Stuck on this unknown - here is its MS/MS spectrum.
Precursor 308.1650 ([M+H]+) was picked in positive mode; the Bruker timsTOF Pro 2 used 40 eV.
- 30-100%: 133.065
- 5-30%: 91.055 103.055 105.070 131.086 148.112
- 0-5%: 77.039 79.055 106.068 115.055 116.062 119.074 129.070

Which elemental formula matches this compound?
C20H21NO2
What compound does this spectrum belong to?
7-hydroxy-N-[(1-phenylcyclopropyl)methyl]-2,3-dihydro-1H-indene-1-carboxamide
Canonical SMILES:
O=C(NCC1(c2ccccc2)CC1)C1CCc2cccc(O)c21
